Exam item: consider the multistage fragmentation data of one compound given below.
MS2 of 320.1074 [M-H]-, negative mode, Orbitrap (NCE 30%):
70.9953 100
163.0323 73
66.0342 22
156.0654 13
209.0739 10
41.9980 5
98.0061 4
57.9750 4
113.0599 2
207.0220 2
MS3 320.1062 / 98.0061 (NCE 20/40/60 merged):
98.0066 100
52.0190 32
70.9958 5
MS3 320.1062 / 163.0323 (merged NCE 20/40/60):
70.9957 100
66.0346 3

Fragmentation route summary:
C15H18N3O3S-, minus C11H14N2O3 gives C4H4NS-
C15H18N3O3S-, minus C7H11NO3 gives C8H7N2S-
Give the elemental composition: C15H19N3O3S
Resolved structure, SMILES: CCC(C)C(NC(=O)c1sc(-n2cccc2)nc1C)C(=O)O
Structure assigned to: EiM08-09946
